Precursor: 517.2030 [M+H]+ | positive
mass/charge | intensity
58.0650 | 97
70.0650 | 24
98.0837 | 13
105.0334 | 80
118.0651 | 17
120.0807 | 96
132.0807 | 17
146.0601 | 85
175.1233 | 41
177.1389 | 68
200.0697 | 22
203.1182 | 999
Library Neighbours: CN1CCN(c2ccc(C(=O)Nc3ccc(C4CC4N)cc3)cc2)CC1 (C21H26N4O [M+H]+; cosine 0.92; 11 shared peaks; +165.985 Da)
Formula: C27H28N6O3S
Fragments: 203.1182 C12H15N2O+; 146.0601 C9H8NO+; 120.0807 C8H10N+; 105.0334 C7H5O+; 58.0650 C3H8N+
Smiles: CN1CCN(c2ccc(C(=O)Nc3cc(-c4cccc(NS(=O)(=O)c5ccccc5)c4)[nH]n3)cc2)CC1
Name: bpr1j-097
Instrument: Orbitrap ID-X
Collision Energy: NCE 60
